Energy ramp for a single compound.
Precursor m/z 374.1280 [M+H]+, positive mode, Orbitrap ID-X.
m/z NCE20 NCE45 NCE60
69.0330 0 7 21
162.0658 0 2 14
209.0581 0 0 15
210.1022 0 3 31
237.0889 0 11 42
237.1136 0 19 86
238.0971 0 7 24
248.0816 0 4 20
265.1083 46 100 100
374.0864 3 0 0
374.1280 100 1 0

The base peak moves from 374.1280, C17H20N5O3S+, at the lowest energy to 265.1083, C15H13N4O+, at the highest.
Fragments: 265.1083 C15H13N4O+; 248.0816 C15H10N3O+; 237.1136 C14H13N4+; 209.0581 C12H7N3O+; 162.0658 C8H8N3O+
Formula: C17H19N5O3S
Name: N~6~,N~6~-DIMETHYL-9-OXO-2-PHENYL-5,7,8,9-TETRAHYDROPYRAZOLO[1,5-A]PYRIDO[3,4-D]PYRIMIDINE-6(1H)-SULFONAMIDE
Smiles: CN(C)S(=O)(=O)N1CCc2c(nc3cc(-c4ccccc4)[nH]n3c2=O)C1
